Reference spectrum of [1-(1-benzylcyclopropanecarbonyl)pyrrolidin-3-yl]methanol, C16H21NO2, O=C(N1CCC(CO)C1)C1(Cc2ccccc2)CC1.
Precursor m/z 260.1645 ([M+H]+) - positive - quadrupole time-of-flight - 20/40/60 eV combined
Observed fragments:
STRONG, >30%: m/z 91.0546 [C7H7+] / 128.0710 [C6H10NO2+] / 159.0811 [C11H11O+] / 260.1651 [C16H22NO2+]
MEDIUM, 5-30%: m/z 115.0546 [C9H7+] / 116.0621 [C9H8+] / 131.0861 [C10H11+] / 190.1237 [C12H16NO+] / 232.1702 [C15H22NO+]
WEAK, <5%: m/z 82.0652 [C5H8N+] / 85.0650 [C5H9O+] / 103.0546 [C8H7+] / 117.0699 [C9H9+]
Ion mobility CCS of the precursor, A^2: 157.8
